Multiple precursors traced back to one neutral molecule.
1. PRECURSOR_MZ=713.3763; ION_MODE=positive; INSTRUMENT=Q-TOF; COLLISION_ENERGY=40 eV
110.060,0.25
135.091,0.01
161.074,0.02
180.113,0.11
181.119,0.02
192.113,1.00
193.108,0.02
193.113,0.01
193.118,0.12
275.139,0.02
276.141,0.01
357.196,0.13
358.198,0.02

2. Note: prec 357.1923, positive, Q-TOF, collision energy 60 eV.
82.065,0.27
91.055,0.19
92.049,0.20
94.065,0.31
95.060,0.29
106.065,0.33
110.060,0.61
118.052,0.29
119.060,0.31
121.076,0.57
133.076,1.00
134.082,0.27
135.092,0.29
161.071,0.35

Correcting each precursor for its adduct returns 356.1845 from 713.3763 as [2M+H]+; 356.1850 from 357.1923 as [M+H]+.
Question: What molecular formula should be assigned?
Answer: C19H24N4O3
Question: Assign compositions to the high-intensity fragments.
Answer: from the [2M+H]+ precursor, 192.113 C10H14N3O+; 180.113 C9H14N3O+; 110.060 C6H8NO+
Question: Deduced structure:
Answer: Cc1ccc(OCC(=O)NCC2CC(=O)N(C)C2c2cnn(C)c2)cc1
Question: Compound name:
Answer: N-{[(2R,3S)-1-methyl-2-(1-methyl-1H-pyrazol-4-yl)-5-oxopyrrolidin-3-yl]methyl}-2-(4-methylphenoxy)acetamide
